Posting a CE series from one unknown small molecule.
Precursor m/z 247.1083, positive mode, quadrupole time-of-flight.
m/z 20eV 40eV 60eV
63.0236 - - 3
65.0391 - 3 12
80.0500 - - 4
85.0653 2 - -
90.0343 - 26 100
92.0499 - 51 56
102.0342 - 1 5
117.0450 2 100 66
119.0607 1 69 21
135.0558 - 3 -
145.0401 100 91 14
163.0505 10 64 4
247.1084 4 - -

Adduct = [M+H]+
Fragments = 163.0505 C8H7N2O2+, 145.0401 C8H5N2O+, 119.0607 C7H7N2+, 117.0450 C7H5N2+, 65.0391 C5H5+
Formula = C13H14N2O3
Smiles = O=C(OCC1CCOC1)c1cccc2[nH]ncc12
Name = (oxolan-3-yl)methyl 1H-indazole-4-carboxylate
